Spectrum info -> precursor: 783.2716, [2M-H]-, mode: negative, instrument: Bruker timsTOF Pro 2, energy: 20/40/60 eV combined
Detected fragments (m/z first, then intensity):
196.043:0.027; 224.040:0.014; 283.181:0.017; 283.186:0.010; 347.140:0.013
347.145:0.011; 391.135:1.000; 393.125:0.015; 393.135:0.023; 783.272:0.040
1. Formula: C19H24N2O5S
2. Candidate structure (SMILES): O=C(O)C1CC2CCCCC2N1C(=O)c1ccc(N2CCCS2(=O)=O)cc1
